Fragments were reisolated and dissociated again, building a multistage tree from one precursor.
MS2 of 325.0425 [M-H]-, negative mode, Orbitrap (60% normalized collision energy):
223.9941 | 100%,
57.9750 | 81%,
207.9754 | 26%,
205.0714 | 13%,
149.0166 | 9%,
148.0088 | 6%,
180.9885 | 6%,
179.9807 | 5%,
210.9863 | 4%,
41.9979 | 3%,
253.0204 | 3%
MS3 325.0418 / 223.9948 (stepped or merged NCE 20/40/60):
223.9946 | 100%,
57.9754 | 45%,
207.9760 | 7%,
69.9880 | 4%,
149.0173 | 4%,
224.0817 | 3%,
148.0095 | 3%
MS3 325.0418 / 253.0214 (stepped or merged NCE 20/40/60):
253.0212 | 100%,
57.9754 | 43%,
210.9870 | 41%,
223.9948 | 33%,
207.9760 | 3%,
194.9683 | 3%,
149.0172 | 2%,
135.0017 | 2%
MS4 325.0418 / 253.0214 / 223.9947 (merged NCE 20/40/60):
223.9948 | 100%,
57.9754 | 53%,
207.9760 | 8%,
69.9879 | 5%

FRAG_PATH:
C12H13N4O3S2-, minus C4H7NO2 gives C8H6N3OS2-
C12H13N4O3S2-, minus C3H4O2 gives C9H9N4OS2-, minus CH3N gives C8H6N3OS2-
1. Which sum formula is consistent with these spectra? C12H14N4O3S2
2. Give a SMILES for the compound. N1(C(=O)OCC)CCc2c(sc3[nH]c(=S)n(N)c(=O)c23)C1
